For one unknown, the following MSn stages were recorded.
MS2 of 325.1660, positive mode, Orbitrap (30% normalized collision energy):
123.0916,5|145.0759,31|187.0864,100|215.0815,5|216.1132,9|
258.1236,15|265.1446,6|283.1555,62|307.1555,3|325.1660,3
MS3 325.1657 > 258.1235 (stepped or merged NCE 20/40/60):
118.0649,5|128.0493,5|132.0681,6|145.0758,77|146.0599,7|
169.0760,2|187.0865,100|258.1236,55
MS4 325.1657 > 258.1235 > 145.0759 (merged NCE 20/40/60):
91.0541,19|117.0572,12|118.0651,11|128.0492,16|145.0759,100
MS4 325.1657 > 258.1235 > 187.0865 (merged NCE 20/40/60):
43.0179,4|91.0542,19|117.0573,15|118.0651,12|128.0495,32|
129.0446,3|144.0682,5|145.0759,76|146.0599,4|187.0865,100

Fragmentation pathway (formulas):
C18H21N4O2+ -(C4H5N)-> C14H16N3O2+ -(C5H7NO2)-> C9H9N2+
C18H21N4O2+ -(C4H5N)-> C14H16N3O2+ -(C3H5NO)-> C11H11N2O+
- Precursor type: [M+H]+
- Which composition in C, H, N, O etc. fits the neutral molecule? C18H20N4O2
- Structure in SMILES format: CC(=O)Nc1cccc2c1ccn2CC(=O)NCCn1cccc1
- Molecule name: 2-[4-(acetylamino)-1H-indol-1-yl]-N-[2-(1H-pyrrol-1-yl)ethyl]acetamide
